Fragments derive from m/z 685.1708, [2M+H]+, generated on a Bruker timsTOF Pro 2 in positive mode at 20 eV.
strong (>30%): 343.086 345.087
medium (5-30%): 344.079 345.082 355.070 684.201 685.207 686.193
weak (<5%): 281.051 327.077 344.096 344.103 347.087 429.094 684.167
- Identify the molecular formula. C15H19ClN2O3S
- how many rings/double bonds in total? 7
